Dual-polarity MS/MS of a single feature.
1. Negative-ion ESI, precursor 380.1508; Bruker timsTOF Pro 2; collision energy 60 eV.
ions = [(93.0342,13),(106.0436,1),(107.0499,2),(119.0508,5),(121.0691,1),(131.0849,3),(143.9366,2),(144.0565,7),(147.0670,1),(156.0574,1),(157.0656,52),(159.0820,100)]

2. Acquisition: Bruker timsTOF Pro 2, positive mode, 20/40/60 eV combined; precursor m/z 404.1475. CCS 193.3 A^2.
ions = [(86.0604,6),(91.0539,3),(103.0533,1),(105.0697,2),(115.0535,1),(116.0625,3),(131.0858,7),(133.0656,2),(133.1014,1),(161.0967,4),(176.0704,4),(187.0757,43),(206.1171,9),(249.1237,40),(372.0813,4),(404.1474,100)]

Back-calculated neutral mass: 381.1581 from 380.1508 as [M-H]-, 381.1583 from 404.1475 as [M+Na]+.
Formula	C22H23NO5
Fragments	from the [M+Na]+ precursor, 187.0757 C12H11O2+; 176.0704 C10H10NO2+; 161.0967 C11H13O+; 131.0858 C10H11+
Smiles	Cc1ccc(C)c2c(C)c(C(=O)NCCc3ccc(OCC(=O)O)cc3)oc12
